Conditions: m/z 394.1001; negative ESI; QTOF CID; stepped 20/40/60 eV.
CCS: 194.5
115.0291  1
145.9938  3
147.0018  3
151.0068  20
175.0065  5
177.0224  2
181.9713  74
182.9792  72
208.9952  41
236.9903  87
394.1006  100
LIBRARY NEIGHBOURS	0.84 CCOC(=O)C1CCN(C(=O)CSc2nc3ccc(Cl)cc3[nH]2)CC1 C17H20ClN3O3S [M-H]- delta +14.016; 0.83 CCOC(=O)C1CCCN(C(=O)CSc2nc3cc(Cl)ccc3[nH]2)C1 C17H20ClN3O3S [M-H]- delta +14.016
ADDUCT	[M-H]-
FORMULA	C18H22ClN3O3S
FRAGMENTS	236.9903 C10H6ClN2OS-; 208.9952 C9H6ClN2S-; 182.9792 C7H4ClN2S-; 181.9713 C7H3ClN2S-; 151.0068 C7H4ClN2-
GROUPS	ester; amide; thioether; benzene ring; piperidine; imidazole; aryl chloride
SMILES	Clc1ccc2nc(SC(C)C(=O)N3CCC(C(=O)OCC)CC3)[nH]c2c1
